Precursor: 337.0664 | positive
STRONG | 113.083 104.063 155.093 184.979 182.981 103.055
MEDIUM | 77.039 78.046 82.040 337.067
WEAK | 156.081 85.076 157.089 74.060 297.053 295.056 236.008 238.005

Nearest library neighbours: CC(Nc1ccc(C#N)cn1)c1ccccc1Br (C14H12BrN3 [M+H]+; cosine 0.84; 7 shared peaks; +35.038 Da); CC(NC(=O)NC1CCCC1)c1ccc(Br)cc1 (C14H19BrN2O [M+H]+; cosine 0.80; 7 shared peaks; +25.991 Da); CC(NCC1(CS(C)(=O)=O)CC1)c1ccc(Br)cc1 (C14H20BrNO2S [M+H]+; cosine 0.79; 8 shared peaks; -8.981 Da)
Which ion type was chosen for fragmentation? [M+H]+
Proposed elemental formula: C14H17BrN4O
What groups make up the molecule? amide; benzene ring; aryl bromide
Top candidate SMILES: CC(c1ccccc1Br)n1cc(CN(C)C(C)=O)nn1
Instrument: Bruker timsTOF Pro 2
Which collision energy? 20/40/60 eV combined
CCS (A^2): 167.7
